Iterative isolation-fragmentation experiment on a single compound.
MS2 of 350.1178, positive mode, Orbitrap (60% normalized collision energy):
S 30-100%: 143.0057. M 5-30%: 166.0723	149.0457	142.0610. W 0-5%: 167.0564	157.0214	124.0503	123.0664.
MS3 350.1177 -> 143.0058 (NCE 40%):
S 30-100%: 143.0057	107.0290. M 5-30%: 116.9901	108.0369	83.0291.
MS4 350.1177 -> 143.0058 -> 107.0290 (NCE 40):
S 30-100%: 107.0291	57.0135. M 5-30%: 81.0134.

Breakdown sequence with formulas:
C16H18ClFN5O+ -(C9H13N5O)-> C7H5ClF+ -(ClH)-> C7H4F+
{"adduct": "[M+H]+", "formula": "C16H17ClFN5O", "smiles": "n1(C)ncc2c(=O)[nH]c(NC(c3ccc(Cl)cc3F)C(C)C)nc21"}
